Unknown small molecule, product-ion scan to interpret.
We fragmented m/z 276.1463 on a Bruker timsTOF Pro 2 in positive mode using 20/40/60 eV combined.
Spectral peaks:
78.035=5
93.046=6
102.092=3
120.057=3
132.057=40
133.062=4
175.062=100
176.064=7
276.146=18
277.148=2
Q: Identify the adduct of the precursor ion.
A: [M+H]+
Q: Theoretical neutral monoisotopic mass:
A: 275.1382
Q: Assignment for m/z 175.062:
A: C8H7N4O+
Q: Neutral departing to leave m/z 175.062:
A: C5H11NO
Q: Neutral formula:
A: C13H17N5O2
Q: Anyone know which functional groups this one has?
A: urea, pyridine, morpholine
Q: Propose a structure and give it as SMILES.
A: c1cccn2c(CNC(=O)N3CCOCC3C)nnc12
